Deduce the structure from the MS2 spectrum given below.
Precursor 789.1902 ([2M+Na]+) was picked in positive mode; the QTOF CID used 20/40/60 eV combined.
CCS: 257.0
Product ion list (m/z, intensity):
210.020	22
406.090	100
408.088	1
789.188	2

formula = C18H19F2NO4S
groups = methoxy, sulfonamide, benzene ring, aryl fluoride
smiles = COc1ccccc1S(=O)(=O)NC1(c2ccc(F)cc2F)CCOCC1
name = N-[4-(2,4-difluorophenyl)oxan-4-yl]-2-methoxybenzene-1-sulfonamide
